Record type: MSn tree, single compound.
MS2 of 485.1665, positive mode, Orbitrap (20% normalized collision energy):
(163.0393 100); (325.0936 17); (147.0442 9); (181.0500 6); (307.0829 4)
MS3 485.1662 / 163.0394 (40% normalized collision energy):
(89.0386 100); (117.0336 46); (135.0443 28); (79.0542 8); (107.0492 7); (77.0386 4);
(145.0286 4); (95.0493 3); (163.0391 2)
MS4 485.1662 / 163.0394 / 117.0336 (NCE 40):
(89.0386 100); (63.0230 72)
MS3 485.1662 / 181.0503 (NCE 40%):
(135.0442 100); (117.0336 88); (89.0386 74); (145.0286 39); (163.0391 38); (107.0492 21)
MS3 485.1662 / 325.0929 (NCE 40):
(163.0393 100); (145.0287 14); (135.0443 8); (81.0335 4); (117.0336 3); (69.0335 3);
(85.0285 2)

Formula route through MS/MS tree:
C22H29O12+, minus C13H22O9 gives C9H7O3+, minus CH2O2 gives C8H5O+
C22H29O12+, minus C13H20O8 gives C9H9O4+
C22H29O12+, minus C7H12O4 gives C15H17O8+
1. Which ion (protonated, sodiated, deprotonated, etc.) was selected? [M+H]+
2. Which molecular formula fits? C22H28O12
3. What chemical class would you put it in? Phenylpropanoids and polyketides > Cinnamic acids and derivatives > Hydroxycinnamic acids and derivatives
4. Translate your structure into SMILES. CC(COC1OC(COC(=O)C=Cc2ccc(O)c(O)c2)C(O)C(O)C1O)C1(O)COC(=O)C1
